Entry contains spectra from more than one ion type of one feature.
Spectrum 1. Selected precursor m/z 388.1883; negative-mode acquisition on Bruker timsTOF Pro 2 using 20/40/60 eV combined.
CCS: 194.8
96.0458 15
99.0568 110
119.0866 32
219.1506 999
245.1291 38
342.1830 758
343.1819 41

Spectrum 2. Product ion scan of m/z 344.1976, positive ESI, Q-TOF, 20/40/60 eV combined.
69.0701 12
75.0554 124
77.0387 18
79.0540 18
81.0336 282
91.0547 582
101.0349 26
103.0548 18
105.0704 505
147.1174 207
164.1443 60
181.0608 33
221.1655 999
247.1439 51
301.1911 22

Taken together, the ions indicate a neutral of 343.1901 from 388.1883 as [M+HCOO]-; 343.1903 from 344.1976 as [M+H]+.
1. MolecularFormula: C19H25N3O3
2. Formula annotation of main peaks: from the [M+H]+ precursor, 221.1655 C13H21N2O+; 147.1174 C11H15+; 105.0704 C8H9+; 81.0336 C5H5O+; 75.0554 C2H7N2O+
3. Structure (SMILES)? CC(NC(=O)CNC(=O)NCc1ccco1)C(C)(C)c1ccccc1
